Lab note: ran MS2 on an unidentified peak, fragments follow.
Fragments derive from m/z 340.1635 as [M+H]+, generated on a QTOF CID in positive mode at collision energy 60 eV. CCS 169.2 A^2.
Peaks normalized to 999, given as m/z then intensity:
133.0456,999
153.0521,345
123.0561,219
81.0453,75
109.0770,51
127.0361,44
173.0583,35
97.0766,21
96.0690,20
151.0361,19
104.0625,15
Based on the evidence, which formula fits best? C17H20F3N3O. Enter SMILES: CCN(CCc1ccc(C(F)(F)F)cc1)C(=O)c1cc(C)nn1C.
